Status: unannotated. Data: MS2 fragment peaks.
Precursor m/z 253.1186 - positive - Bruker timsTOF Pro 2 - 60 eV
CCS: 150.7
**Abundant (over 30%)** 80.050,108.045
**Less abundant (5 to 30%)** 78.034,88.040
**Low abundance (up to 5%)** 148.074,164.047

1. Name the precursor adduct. [M+H]+
2. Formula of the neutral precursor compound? C12H16N2O4
3. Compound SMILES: Cn1cccc1C(=O)N1CCOC(CC(=O)O)C1
